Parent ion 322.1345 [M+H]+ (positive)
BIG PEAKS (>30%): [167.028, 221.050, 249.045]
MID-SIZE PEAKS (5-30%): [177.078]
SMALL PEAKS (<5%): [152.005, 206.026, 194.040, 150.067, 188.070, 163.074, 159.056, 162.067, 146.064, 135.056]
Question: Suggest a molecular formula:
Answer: C14H19N5O2S
Question: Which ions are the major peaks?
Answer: 249.045 C10H9N4O2S+, 221.050 C9H9N4OS+, 177.078 C8H9N4O+
Question: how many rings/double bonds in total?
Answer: 8
Question: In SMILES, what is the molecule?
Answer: CC(C)N(C)C(=O)CSc1nncn1-c1ccc(OC)nc1
Question: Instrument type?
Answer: Bruker timsTOF Pro 2
Question: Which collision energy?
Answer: 40 eV
Question: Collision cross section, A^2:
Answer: 177.8
